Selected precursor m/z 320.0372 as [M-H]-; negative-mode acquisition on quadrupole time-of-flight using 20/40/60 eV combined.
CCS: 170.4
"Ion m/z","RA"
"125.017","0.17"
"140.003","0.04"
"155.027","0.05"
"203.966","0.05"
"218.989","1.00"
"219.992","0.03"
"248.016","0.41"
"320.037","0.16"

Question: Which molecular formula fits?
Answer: C12H16ClNO5S
Question: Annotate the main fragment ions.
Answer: 248.016 C9H11ClNO3S-; 218.989 C8H8ClO3S-; 155.027 C8H8ClO-; 125.017 C7H6Cl-
Question: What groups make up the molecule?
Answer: carboxylic acid, methoxy, sulfonamide, benzene ring, aryl chloride
Question: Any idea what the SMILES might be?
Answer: COc1cc(C)c(S(=O)(=O)N(C)C(C)C(=O)O)cc1Cl
